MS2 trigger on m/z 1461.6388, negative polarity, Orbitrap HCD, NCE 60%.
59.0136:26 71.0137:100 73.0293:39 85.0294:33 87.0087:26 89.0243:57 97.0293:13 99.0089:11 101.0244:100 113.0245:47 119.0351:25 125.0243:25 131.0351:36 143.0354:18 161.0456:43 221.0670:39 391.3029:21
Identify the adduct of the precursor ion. [M+HCOO]-
Mass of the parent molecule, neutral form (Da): 1416.6409
What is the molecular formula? C64H104O34
Major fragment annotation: 101.0244 C4H5O3-, 89.0243 C3H5O3-, 71.0137 C3H3O2-
Can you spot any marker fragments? 113.0245 = hexuronic-acid or hexose ring fragment; 59.0136 = acetate or sugar cross-ring ion
How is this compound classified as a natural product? Terpenoids; Triterpenoids; Oleanane triterpenoids
Top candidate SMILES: CC1OC(OC2C(OC(=O)C34CCC(C)(C)CC3C3=CCC5C6(C)CC(O)C(OC7OC(COC8OC(COC9OC(CO)C(O)C(O)C9O)C(O)C(O)C8O)C(O)C(O)C7O)C(CO)(CO)C6CCC5(C)C3(C)CC4O)OCC(O)C2O)C(O)C(O)C1OC1OCC(O)C(O)C1O
Compound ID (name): Deapi-platycoside E
Producing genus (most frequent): Platycodon
